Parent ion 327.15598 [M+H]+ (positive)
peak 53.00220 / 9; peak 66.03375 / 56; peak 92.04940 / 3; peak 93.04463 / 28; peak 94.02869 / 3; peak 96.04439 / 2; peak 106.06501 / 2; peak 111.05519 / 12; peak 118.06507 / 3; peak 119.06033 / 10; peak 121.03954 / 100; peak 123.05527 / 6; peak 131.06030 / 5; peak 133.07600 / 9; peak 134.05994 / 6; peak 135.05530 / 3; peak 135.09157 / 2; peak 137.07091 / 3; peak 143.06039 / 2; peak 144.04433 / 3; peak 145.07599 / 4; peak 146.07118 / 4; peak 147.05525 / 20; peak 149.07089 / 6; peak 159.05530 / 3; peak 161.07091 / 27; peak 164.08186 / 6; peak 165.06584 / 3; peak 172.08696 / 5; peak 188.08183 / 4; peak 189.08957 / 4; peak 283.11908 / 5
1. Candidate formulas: C12H23FN2O7 (-0.7 ppm), C16H18N6O2 (-1.3 ppm), C14H27ClO6 (-2.8 ppm); 24 CHNOPSFCl formulas within 5 ppm
2. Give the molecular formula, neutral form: C16H18N6O2
3. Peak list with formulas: 161.07091 C9H9N2O+; 147.05525 C8H7N2O+; 133.07600 C8H9N2+; 121.03954 C6H5N2O+; 119.06033 C7H7N2+; 111.05519 C5H7N2O+; 93.04463 C5H5N2+; 66.03375 C4H4N+
4. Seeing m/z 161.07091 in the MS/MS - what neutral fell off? C7H10N4O
5. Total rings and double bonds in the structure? 11
6. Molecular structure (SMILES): Cc1ncncc1C(=O)N1CCN(c2ncccc2C(N)=O)CC1
7. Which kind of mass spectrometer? Orbitrap ID-X
8. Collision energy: 60% (normalized)
